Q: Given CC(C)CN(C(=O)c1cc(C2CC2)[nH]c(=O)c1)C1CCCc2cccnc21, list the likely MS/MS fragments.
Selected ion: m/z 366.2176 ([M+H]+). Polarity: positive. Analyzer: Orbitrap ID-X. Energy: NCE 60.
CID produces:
117.0569 27
130.0647 7
132.0804 100
